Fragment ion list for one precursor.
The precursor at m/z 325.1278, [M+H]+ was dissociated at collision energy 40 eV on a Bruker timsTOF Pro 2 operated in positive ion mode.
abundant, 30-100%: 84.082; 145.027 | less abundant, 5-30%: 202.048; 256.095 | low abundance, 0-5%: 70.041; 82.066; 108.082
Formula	C15H15F3N4O
Smiles	O=C(Cc1cc(F)c(F)cc1F)N1CCC(n2ccnn2)CC1
Name	1-[4-(1H-1,2,3-triazol-1-yl)piperidin-1-yl]-2-(2,4,5-trifluorophenyl)ethan-1-one
